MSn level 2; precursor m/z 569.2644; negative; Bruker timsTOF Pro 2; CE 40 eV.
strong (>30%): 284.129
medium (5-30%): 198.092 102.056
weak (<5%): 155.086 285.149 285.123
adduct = [2M-H]-
formula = C17H19NO3
name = 2-methyl-3-[3-(naphthalen-2-yl)propanamido]propanoic acid
smiles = CC(CNC(=O)CCc1ccc2ccccc2c1)C(=O)O
